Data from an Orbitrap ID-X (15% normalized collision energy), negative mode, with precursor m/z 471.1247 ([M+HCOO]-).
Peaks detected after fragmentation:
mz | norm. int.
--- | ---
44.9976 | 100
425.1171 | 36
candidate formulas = C22H20ClFN4O2 (+1.4 ppm), C18H25ClF2O7 (+1.9 ppm), C22H19F5O3 (+2.5 ppm), C12H26ClF3N6OS2 (+3.5 ppm), C25H19ClN4O (+4.1 ppm); 121 CHNOPSFCl formulas within 5 ppm
formula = C22H20ClFN4O2
smiles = O=C(Cn1cnc(-c2ccccc2)cc1=O)N1CCN(c2ccc(F)c(Cl)c2)CC1
